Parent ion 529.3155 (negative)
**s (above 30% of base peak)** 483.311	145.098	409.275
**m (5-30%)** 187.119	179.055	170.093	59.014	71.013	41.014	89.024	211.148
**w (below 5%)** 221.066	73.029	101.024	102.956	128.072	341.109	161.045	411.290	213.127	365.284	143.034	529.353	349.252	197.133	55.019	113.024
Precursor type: [M+HCOO]-. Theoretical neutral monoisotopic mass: 484.3189. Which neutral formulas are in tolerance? C17H42FN10O3P (+2.1 ppm), C30H44O5 (-3.3 ppm), C23H50ClN2O4P (-4.9 ppm); 45 CHNOPSFCl formulas within 5 ppm. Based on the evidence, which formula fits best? C30H44O5. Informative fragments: 59.014 = acetate or sugar cross-ring ion. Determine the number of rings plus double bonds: 9. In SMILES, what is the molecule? C=C(C)C1CC=C2C(=CCC3(C)C(C(CCC=C(C)C)C(=O)O)C(O)CC23C)C1(C)CCC(=O)O. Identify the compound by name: Poricoic acid B. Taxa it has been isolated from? Wolfiporia extensa. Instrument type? Orbitrap ID-X, MSn scans merged into one pseudo-MS2. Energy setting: merged NCE 20/30/40/60.
